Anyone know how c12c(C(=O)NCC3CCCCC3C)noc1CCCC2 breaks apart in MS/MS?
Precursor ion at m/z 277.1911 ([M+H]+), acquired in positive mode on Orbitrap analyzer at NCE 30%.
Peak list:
strong (>30%): 167.0818 69.0699
medium (5-30%): 277.1917 124.0758 122.0602 111.1169 72.0806 55.0543
weak (<5%): 150.0553 41.0387
